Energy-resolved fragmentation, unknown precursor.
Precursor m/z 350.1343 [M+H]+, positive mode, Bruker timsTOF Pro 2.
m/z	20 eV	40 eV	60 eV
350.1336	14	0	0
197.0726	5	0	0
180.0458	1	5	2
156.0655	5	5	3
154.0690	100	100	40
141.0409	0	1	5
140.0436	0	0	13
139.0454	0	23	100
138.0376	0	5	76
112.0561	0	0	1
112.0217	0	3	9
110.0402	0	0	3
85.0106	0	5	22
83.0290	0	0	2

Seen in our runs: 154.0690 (C8H12NS+) tops the low-energy scan, 139.0454 (C7H9NS+) tops the high-energy scan.
Fragments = 154.0690 C8H12NS+, 139.0454 C7H9NS+, 138.0376 C7H8NS+
Formula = C17H20FN3O2S
Smiles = s1cc(C(C)NC(=O)c2cc(NC(C)=O)ccc2F)nc1C(C)C
